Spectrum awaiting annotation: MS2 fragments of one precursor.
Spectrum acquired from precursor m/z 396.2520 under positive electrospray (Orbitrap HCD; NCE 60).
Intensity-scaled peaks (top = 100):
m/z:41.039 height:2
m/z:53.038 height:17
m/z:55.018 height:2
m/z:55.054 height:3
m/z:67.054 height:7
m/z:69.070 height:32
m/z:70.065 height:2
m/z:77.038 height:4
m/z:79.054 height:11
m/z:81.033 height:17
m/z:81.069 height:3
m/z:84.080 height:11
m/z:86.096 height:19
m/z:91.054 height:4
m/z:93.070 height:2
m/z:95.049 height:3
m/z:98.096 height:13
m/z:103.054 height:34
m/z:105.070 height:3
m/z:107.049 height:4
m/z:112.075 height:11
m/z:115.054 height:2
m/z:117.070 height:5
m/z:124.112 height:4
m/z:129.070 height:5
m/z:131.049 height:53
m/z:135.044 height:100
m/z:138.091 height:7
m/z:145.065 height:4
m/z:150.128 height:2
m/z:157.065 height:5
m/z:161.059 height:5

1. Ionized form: [M+H]+
2. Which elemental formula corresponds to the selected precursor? C25H34NO3+
3. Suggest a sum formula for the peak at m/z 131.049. C9H7O+
4. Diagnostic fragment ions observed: 84.080 = tetrahydropyridinium (piperidine type)
5. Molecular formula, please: C25H33NO3
6. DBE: 10
7. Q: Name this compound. Piperchabamide c
8. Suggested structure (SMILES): O=C(C=CC=CCCCCCCC=Cc1ccc2c(c1)OCO2)N1CCCCC1
